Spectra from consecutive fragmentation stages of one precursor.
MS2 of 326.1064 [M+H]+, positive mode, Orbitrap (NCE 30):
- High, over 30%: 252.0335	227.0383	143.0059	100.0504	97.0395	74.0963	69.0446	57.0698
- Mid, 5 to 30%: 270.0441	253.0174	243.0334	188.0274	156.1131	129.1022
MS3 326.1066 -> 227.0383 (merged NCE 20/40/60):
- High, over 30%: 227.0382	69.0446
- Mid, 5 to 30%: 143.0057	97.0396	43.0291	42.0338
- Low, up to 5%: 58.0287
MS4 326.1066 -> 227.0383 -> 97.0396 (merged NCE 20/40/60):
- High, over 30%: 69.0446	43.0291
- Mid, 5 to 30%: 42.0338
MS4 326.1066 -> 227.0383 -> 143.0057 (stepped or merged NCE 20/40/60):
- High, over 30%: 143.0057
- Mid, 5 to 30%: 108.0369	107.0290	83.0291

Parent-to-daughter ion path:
C15H18ClFN3O2+ -(C5H9NO)-> C10H9ClFN2O+ -(C6H4ClF)-> C4H5N2O+
C15H18ClFN3O2+ -(C5H9NO)-> C10H9ClFN2O+ -(C3H4N2O)-> C7H5ClF+
From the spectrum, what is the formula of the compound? C15H17ClFN3O2
Structure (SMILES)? o1nc(CC(=O)NCCCC)nc1Cc1ccc(F)cc1Cl
